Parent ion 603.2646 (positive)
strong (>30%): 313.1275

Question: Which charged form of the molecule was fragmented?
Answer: [2M+Na]+
Question: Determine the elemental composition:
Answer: C14H18N4O3
Question: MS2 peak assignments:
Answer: 313.1275 C14H18N4NaO3+
Question: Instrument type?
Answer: Bruker timsTOF Pro 2
Question: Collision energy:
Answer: 20 eV
Question: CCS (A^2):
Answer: 240.1
